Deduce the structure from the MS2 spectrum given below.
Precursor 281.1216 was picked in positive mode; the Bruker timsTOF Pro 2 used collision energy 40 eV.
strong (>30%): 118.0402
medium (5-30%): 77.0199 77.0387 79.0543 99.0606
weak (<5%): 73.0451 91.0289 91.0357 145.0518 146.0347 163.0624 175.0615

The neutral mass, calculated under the [M+H]+ assumption, is 281.1216 - 1.0073 = 280.1143 Da.
Neutral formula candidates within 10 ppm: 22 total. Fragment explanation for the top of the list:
C15H18ClFN2 +0.2 ppm, 89%
C13H14F2N4O +2.7 ppm, 100%
C11H19F2N2O2P -3.2 ppm, 99%
C12H19ClF2N2O -3.8 ppm, 93%
C16H13FN4 +6.8 ppm, 89%
Fragment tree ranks C13H14F2N4O first (+2.7 ppm, RDBE 8).
Major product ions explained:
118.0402 C6H4N3+, loss of C7H11F2NO
99.0606 C6H8F+, loss of C7H7FN4O
79.0543 C6H7+, loss of C7H8F2N4O
77.0387 C6H5+, loss of C7H10F2N4O
77.0199 C3H3F2+, loss of C10H12N4O
Answer: C13H14F2N4O, CC1(C)C(CNC(=O)c2ncnc3[nH]ccc23)C1(F)F
